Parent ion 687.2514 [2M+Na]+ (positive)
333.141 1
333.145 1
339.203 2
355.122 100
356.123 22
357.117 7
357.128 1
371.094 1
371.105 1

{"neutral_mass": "332.1307", "formula": "C16H20N4O2S", "instrument": "Bruker timsTOF Pro 2", "collision_energy": "20 eV", "ccs": "258.7"}
